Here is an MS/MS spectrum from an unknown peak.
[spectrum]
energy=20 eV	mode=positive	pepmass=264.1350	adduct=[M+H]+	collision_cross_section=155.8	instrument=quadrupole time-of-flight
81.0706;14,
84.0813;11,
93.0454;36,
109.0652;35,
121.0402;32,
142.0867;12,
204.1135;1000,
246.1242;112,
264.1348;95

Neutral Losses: H2O (water) to 246.1242; C2H4O2 (acetic acid) to 204.1135
Formula: C13H17N3O3
Groups: carboxylic acid, amide, piperidine
Smiles: Cc1nccnc1C(=O)N1CCCCC1CC(=O)O
Name: 2-[1-(3-methylpyrazine-2-carbonyl)piperidin-2-yl]acetic acid
